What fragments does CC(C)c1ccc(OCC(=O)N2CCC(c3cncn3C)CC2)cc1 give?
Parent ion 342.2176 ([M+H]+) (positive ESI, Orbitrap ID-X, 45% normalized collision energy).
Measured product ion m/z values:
S > 30 % | 109.0759
M 5–30 % | 164.1181, 166.1338, 342.2172
W ≤ 5 % | 84.0806, 149.0959, 174.1025, 300.1710
